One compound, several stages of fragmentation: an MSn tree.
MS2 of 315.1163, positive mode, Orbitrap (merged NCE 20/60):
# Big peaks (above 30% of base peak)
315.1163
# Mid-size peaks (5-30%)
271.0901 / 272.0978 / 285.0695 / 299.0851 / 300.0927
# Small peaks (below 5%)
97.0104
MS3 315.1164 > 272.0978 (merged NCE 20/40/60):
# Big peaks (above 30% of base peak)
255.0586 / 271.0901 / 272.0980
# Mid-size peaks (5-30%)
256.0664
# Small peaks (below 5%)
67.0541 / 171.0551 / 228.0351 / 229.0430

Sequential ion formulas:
C17H19N2O2S+ -(C2H3O)-> C15H16N2OS+
Question: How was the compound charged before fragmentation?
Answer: [M+H]+
Question: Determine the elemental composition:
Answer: C17H18N2O2S
Question: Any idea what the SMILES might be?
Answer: Cc1csc(C(=O)NCC(O)c2cn(C)c3ccccc23)c1
